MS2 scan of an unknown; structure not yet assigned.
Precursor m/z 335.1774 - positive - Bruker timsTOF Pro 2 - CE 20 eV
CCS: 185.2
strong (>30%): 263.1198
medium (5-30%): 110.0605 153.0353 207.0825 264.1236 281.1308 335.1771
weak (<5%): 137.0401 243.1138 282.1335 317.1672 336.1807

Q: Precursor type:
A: [M+H]+
Q: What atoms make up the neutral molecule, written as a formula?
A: C18H23FN2O3
Q: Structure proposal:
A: C(CNC(=O)c1ccc(F)c(COCC2CC2)c1)C1CCC(=O)N1
Q: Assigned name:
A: 3-[(cyclopropylmethoxy)methyl]-4-fluoro-N-[2-(5-oxopyrrolidin-2-yl)ethyl]benzamide
